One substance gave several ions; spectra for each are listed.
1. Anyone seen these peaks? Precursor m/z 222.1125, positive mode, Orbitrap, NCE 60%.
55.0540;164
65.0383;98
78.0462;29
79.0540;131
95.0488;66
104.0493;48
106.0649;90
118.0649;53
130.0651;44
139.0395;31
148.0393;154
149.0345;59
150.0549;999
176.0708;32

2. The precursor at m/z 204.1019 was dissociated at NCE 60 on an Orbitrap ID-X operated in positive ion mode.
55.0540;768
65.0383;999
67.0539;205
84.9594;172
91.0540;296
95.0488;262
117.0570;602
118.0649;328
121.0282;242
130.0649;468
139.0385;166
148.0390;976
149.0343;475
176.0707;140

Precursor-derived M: 221.1052 from 222.1125 as [M+H]+; 221.1052 from 204.1019 as [M+H-H2O]+.
What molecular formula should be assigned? C12H15NO3
Key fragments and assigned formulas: from the [M+H]+ precursor, 150.0549 C8H8NO2+, 148.0393 C8H6NO2+, 79.0540 C6H7+, 65.0383 C5H5+, 55.0540 C4H7+
Write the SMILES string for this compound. O=C(O)c1ccc(N2CCC(O)CC2)cc1
